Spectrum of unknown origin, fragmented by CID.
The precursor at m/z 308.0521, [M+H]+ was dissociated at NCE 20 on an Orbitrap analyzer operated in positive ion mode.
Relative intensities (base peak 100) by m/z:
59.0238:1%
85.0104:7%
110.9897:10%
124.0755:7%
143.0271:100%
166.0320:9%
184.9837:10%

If [M+H]+ is correct, the neutral compound is 308.0521 - 1.0073 = 307.0448 Da.
Mass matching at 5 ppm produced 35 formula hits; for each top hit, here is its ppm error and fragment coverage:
C13H13N3O2S2 -0.3 ppm, 100%
C12H15ClFNO3S +1.0 ppm, 99%
C11H15FNO4PS +1.6 ppm, 99%
C10H14FN3O3S2 -4.0 ppm, 100%
Rather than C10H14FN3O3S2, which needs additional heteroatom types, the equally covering C13H13N3O2S2 is selected (-0.3 ppm, RDBE 9).
Given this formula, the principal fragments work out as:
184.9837 C6H5N2OS2+, loss of C7H9NO
166.0320 C8H8NOS+, loss of C5H6N2OS
143.0271 C5H7N2OS+, loss of C8H7NOS
124.0755 C7H10NO+, loss of C6H4N2OS2
110.9897 C5H3OS+, loss of C8H11N3OS
85.0104 C4H5S+, loss of C9H9N3O2S
Likely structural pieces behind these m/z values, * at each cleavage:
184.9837 *C(=S)NNC(=O)c1cccs1
166.0320 *C(=S)Nc1ccc(OC)cc1
143.0271 *NNC(=O)c1cccs1
124.0755 *Nc1ccc(OC)cc1
The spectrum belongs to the C13H13N3O2S2 compound C(=O)(NNC(=S)Nc1ccc(OC)cc1)c1cccs1.
